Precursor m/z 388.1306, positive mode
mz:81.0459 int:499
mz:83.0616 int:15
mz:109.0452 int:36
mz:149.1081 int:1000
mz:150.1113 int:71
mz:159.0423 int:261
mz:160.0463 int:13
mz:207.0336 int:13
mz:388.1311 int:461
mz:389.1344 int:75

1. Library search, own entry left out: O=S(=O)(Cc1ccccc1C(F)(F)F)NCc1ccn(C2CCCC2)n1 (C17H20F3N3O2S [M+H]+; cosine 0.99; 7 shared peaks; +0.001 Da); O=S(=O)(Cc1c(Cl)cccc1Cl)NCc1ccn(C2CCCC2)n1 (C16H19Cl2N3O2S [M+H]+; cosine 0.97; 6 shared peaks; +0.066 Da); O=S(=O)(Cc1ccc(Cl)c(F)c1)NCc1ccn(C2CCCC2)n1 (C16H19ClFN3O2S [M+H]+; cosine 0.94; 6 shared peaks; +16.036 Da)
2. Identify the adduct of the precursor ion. [M+H]+
3. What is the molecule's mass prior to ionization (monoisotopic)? 387.1228
4. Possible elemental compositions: C17H20F3N3O2S (+1.3 ppm), C14H27ClFN3O2S2 (+4.1 ppm), C15H22FN5O2S2 (+8.9 ppm); 132 CHNOPSFCl formulas within 10 ppm
5. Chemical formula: C17H20F3N3O2S
6. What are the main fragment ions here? 159.0423 C8H6F3+; 109.0452 C7H6F+
7. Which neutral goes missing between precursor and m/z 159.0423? C9H15N3O2S
8. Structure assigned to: N-[(1-cyclopentyl-1H-pyrazol-3-yl)methyl]-1-[3-(trifluoromethyl)phenyl]methanesulfonamide
9. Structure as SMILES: O=S(=O)(Cc1cccc(C(F)(F)F)c1)NCc1ccn(C2CCCC2)n1
10. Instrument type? Bruker timsTOF Pro 2
11. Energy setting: stepped 20/40/60 eV
12. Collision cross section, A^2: 185.4
